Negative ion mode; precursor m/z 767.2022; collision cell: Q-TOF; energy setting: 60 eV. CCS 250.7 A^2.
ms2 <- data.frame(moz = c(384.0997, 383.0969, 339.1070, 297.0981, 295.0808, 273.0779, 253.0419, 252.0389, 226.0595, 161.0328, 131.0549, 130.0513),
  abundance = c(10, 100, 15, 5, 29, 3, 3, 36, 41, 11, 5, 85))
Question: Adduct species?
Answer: [2M-H]-
Question: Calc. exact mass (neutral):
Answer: 384.1045
Question: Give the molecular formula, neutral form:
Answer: C16H15F3N4O4
Question: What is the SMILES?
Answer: Cc1c(C(=O)N2CCOC(C(=O)O)C2)cnn1-c1ccc(C(F)(F)F)cn1
